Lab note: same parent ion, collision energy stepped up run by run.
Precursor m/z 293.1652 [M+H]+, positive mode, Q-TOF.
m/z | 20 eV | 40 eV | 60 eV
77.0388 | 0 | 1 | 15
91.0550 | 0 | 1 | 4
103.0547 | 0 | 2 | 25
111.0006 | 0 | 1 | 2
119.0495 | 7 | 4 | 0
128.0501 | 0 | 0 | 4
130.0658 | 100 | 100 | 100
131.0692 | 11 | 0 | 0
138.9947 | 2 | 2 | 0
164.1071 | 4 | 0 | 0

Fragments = 130.0658 C9H8N+, 103.0547 C8H7+, 77.0388 C6H5+
Formula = C19H20N2O
Smiles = CCN(Cc1ccc2[nH]ccc2c1)C(=O)c1ccccc1C
